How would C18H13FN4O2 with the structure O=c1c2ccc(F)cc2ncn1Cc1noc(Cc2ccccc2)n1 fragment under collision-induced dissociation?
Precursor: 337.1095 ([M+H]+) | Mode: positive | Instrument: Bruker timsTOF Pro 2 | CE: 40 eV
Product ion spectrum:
tall [over 30%] | 192.058, 91.055 [C7H7+], 130.066, 204.057, 165.046 [C8H6FN2O+], 150.036, 219.068 [C10H8FN4O+], 147.036 [C8H4FN2+]
medium [5 to 30%] | 163.031 [C8H4FN2O+], 337.110 [C18H14FN4O2+], 178.054 [C9H7FN2O+], 103.055, 177.046 [C9H6FN2O+], 148.020 [C8H3FNO+], 202.041, 138.035
